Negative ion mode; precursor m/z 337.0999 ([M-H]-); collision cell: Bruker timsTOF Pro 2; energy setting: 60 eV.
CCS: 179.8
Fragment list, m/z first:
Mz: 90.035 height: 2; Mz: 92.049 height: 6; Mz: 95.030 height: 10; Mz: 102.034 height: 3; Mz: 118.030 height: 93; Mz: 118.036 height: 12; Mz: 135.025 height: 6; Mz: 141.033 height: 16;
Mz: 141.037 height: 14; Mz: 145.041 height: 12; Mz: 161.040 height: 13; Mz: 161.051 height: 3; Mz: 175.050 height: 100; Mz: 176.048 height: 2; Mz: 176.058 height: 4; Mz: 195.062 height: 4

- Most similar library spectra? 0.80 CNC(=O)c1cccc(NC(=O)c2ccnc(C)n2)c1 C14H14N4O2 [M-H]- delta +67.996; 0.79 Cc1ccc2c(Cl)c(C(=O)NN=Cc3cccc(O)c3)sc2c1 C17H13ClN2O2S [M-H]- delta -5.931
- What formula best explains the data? C19H15FN2O3
- Precursor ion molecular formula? C19H14FN2O3-
- What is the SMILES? CNC(=O)c1ccccc1NC(=O)c1ccc(-c2ccc(F)cc2)o1
